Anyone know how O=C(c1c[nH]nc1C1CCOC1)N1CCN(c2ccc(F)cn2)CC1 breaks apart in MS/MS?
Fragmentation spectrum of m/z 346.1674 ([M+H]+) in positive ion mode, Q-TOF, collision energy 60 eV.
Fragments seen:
147.056 90 C8H7N2O+
139.067 999 C7H8FN2+
119.061 482 C7H7N2+
109.076 100 C6H9N2+
109.040 136 C5H5N2O+
96.025 127 C5H3FN+
92.050 541 C6H6N+
81.045 126 C4H5N2+
CCS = 177.9
